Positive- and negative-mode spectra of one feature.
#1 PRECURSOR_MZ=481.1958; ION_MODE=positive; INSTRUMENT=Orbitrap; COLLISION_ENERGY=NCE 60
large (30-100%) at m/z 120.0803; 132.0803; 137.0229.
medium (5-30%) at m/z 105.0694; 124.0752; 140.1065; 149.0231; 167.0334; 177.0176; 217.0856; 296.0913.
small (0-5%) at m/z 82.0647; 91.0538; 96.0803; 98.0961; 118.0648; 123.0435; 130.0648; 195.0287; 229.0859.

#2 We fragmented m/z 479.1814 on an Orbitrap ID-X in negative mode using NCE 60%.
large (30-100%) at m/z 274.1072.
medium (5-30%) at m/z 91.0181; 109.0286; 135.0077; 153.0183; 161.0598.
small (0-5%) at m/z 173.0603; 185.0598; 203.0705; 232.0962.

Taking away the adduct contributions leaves 480.1885 from 481.1958 as [M+H]+; 480.1887 from 479.1814 as [M-H]-.
What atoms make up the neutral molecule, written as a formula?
C26H28N2O7
Annotate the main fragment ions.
from the [M+H]+ precursor, 296.0913 C17H14NO4+; 137.0229 C7H5O3+; 132.0803 C9H10N+; 124.0752 C7H10NO+; 120.0803 C8H10N+
Q: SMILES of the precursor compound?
CC(=O)N1CCC2(CC1)CC(=O)c1ccc(OCC(=O)NC(Cc3ccccc3)C(=O)O)cc1O2
